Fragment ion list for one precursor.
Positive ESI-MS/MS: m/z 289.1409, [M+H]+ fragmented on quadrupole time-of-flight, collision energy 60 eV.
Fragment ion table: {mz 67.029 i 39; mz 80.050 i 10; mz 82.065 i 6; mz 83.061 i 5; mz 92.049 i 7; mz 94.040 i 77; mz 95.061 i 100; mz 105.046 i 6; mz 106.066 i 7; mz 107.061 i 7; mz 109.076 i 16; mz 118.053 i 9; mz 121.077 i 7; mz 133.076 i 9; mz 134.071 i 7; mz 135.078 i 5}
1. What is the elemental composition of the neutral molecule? C13H16N6O2
2. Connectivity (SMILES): O1CCC(NC(=O)c2nccnc2N)C1c1cnn(C)c1
